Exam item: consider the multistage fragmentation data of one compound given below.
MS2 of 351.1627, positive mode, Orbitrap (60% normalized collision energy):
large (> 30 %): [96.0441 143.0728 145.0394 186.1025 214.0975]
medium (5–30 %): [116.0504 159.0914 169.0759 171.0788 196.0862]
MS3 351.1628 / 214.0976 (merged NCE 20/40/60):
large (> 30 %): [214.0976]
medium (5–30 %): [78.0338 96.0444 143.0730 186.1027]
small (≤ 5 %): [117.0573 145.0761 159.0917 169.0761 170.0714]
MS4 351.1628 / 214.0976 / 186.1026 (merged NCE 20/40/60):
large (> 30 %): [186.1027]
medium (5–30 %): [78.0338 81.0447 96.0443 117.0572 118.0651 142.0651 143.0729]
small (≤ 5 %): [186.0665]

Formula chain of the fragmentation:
C17H21F2N4O2+, minus C5H9F2NO gives C12H12N3O+, minus CO gives C11H12N3+
- Precursor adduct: [M+H]+
- Provide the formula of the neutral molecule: C17H20F2N4O2
- What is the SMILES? CC(C)c1c(C(=O)N2CCC(OC(F)F)C2)cnn1-c1ccccn1
